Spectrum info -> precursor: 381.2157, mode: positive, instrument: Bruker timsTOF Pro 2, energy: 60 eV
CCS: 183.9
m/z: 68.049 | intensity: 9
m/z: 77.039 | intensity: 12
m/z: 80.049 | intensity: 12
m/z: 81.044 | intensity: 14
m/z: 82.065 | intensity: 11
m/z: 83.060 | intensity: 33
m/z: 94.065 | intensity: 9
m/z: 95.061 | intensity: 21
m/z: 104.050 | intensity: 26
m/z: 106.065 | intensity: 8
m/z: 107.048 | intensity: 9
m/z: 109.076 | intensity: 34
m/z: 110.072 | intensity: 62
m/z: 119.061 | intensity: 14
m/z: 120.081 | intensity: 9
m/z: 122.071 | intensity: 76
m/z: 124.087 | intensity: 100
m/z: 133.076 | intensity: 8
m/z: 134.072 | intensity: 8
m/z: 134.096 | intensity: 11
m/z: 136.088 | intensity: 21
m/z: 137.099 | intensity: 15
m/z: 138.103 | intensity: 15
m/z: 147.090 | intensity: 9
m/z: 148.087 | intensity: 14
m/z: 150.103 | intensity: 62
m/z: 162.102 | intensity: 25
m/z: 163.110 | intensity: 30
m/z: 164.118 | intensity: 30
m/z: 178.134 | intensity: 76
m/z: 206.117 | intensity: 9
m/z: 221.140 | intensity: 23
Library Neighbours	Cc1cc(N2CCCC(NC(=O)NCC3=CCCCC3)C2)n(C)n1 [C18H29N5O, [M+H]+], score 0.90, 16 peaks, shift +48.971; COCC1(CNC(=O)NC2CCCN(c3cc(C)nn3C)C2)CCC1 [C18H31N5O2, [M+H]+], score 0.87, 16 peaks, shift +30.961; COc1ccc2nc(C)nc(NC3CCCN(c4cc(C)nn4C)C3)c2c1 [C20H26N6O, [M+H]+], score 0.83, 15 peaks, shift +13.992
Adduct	[M+H]+
Neutral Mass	380.2073
Formula	C19H24N8O
Rdbe	12
Smiles	Cc1cc(N2CCCC(NC(=O)Cn3nnc(-c4ccccc4)n3)C2)n(C)n1
